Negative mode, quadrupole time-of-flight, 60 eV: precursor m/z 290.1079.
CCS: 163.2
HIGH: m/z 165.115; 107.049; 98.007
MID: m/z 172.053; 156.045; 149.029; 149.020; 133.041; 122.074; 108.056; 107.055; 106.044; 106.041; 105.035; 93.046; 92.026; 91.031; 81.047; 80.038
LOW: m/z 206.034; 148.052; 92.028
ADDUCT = [M-H]-
FORMULA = C13H17N5OS
SMILES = C(=O)(c1csnc1C)N1CCN(C)C(c2ncc[nH]2)C1
